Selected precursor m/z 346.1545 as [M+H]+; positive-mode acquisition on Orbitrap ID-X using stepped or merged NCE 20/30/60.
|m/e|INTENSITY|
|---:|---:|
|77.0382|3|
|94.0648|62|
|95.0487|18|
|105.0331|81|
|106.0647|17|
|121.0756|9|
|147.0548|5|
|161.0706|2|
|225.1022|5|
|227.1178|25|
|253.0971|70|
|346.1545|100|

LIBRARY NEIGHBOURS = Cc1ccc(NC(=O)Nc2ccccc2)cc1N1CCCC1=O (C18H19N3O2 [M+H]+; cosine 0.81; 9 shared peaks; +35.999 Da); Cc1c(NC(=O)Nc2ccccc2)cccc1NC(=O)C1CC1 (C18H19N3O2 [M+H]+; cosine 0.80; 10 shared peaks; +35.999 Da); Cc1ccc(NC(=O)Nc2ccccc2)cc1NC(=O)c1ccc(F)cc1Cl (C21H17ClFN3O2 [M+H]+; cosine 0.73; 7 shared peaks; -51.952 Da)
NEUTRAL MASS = 345.1477
FORMULA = C21H19N3O2
DIAGNOSTIC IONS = 105.0331 = benzoyl, 77.0382 = phenyl
SMILES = Cc1cc(NC(=O)Nc2ccccc2)ccc1NC(=O)c1ccccc1
